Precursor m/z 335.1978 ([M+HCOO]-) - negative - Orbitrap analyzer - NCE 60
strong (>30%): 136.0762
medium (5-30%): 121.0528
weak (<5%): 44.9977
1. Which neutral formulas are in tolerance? C17H26N2O2 (+0.6 ppm), C10H26N8S (-1.8 ppm), C14H27FN2O3 (-3.4 ppm), C12H27ClN6 (+3.5 ppm)
2. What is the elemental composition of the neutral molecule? C17H26N2O2
3. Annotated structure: O=C(CC(C)C1CCCNC1)Nc1cc(CC)ccc1O
